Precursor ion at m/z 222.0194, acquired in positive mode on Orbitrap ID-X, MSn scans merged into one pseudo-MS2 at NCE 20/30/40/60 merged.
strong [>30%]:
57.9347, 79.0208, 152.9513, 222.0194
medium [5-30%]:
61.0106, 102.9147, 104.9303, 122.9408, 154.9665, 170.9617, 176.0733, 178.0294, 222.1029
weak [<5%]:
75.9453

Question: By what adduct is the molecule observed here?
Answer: [M+Na]+
Question: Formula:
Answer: C8H9NO3S
Question: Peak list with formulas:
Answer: 178.0294 C7H9NNaOS+, 154.9665 C5HNO3S+
Question: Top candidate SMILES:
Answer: O=C(O)c1csc(C2CCCO2)n1
Question: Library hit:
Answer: 2-(oxolan-2-yl)-1,3-thiazole-4-carboxylic acid
